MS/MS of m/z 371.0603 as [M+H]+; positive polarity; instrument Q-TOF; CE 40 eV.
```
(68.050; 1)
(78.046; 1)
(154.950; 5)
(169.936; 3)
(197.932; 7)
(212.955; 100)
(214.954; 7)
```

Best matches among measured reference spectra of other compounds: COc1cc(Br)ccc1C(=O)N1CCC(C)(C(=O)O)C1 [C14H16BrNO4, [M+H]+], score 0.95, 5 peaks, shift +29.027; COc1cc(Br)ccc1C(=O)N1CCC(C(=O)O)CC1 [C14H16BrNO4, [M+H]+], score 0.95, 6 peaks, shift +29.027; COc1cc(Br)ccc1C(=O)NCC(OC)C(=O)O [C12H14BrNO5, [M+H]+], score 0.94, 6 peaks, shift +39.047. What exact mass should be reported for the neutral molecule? 370.0528. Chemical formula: C15H19BrN2O4. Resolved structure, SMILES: C1(CC(=O)NC)CN(C(=O)c2c(Br)cccc2OC)CC1O. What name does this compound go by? rac-2-[(3R,4S)-1-(2-bromo-6-methoxybenzoyl)-4-hydroxypyrrolidin-3-yl]-N-methylacetamide.
